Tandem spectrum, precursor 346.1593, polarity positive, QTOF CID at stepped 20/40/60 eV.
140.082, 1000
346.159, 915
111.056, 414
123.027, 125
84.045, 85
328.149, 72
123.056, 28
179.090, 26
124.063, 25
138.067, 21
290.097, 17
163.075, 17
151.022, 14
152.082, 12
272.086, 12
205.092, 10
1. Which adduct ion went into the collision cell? [M+H]+
2. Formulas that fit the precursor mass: C18H23N3O2S (+2.7 ppm), C12H25F2N3O4S (-3.9 ppm), C20H21F2NO2 (-5.8 ppm), C17H22F3NO3 (-9.1 ppm); 59 CHNOPSFCl formulas within 10 ppm
3. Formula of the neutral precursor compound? C18H23N3O2S
4. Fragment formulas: 328.149 C18H22N3OS+; 140.082 C6H10N3O+; 123.027 C7H7S+; 111.056 C5H7N2O+
5. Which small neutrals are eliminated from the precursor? H2O (water) to 328.149
6. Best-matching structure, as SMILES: Cc1cc(=O)[nH]c(CNC(=O)CSc2ccc(C(C)(C)C)cc2)n1
7. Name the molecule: 2-[(4-tert-butylphenyl)sulfanyl]-N-[(4-methyl-6-oxo-1,6-dihydropyrimidin-2-yl)methyl]acetamide
